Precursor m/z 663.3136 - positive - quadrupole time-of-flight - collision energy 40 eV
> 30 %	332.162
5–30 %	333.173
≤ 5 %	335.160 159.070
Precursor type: [2M+H]+
Proposed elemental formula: C18H17N7
